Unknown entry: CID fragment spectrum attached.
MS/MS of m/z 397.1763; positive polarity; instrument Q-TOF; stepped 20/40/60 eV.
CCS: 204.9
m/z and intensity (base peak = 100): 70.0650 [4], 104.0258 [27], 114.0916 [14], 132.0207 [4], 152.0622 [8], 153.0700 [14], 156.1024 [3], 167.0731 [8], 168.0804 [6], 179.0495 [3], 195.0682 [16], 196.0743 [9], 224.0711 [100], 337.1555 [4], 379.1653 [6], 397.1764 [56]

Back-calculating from [M+H]+, 397.1763 - 1.0073 yields a neutral mass of 396.1690 Da.
Got 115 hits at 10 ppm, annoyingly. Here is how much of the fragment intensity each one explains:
C13H26FN6O5P +1.0 ppm, 84%
C22H24N2O5 +1.3 ppm, 93%
C12H22F2N8O5 +2.3 ppm, 83%
Going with C22H24N2O5 here - most fragments fit it, +1.3 ppm off, RDBE 12.
Fragment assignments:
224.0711 C14H10NO2+, loss of C8H15NO3
196.0743 C13H10NO+, loss of C9H15NO4
195.0682 C13H9NO+, loss of C9H16NO4
168.0804 C12H10N+, loss of C10H15NO5
167.0731 C12H9N+, loss of C10H16NO5
114.0916 C6H12NO+, loss of C16H13NO4
104.0258 C7H4O+, loss of C15H21N2O4
Formula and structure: C22H24N2O5; O=C(O)CCN(CC1CCCO1)C(=O)c1ccc(C(=O)Nc2ccccc2)cc1
